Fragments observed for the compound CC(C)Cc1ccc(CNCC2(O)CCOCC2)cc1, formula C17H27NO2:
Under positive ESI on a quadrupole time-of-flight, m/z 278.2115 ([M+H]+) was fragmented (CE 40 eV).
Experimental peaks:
77.040 <30> "C6H5+"; 79.055 <40> "C6H7+"; 91.055 <297> "C7H7+"; 103.055 <39> "C8H7+"; 105.071 <1000> "C8H9+"; 147.118 <443> "C11H15+"
Collision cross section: 177.6
